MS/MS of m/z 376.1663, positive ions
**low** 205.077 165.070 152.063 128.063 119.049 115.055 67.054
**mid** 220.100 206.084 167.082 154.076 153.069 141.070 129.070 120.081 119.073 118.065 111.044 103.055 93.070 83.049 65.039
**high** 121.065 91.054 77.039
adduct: [M+H]+
neutral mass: 375.1583
formula: C22H21N3O3
fragments: 120.081 C8H10N+, 103.055 C8H7+, 91.054 C7H7+, 83.049 C5H7O+, 77.039 C6H5+
smiles: O=C(O)C12CC(C(=O)NCc3cccc(Cn4cnc5ccccc54)c3)(C1)C2
instrument: Bruker timsTOF Pro 2
collision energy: 60 eV
ccs: 195.3
